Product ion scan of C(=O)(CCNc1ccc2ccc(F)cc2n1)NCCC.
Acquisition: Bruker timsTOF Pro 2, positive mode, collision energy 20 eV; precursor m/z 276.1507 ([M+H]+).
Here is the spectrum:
ABUNDANT (>30%): 114.092 [C6H12NO+], 163.067 [C9H8FN2+], 217.078 [C12H10FN2O+], 276.151 [C15H19FN3O+] | LESS ABUNDANT (5-30%): 175.067 [C10H8FN2+]
